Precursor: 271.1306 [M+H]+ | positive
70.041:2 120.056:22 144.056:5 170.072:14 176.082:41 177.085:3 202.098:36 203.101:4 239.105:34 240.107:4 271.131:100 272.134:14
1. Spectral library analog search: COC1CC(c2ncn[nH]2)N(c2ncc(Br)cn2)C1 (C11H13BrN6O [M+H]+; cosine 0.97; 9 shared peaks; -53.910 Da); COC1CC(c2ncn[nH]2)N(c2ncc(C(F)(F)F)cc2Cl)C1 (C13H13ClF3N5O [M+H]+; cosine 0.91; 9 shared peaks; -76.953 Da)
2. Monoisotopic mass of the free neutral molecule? 270.1229
3. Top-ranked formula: C13H14N6O
4. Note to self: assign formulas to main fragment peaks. 239.105 C12H11N6+; 202.098 C11H12N3O+; 176.082 C9H10N3O+; 170.072 C10H8N3+; 144.056 C8H6N3+; 120.056 C6H6N3+
5. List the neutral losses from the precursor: CH4O (methanol) to 239.105
6. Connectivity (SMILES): COC1CC(c2ncn[nH]2)N(c2cc(C#N)ccn2)C1
7. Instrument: Bruker timsTOF Pro 2
8. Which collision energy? 20 eV
9. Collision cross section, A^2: 162.8
